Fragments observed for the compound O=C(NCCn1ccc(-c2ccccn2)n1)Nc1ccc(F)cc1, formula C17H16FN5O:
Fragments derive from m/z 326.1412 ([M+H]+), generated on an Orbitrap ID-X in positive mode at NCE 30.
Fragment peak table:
Strong: 181.0772 189.1135 215.0928 | Medium: 146.0712
